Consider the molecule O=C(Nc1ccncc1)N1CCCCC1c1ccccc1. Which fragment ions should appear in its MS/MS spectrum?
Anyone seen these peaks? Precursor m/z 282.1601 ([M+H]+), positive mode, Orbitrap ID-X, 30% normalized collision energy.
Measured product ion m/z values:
56.0492 4 C3H6N+
82.0648 4 C5H8N+
91.0539 8 C7H7+
95.0600 9 C5H7N2+
96.0440 3 C5H6NO+
105.0331 9
117.0695 2 C9H9+
121.0392 97 C6H5N2O+
145.0645 3 C10H9O+
145.1009 12 C11H13+
160.1118 4 C11H14N+
162.1274 100 C11H16N+
188.1067 38 C12H14NO+
282.1602 3 C17H20N3O+
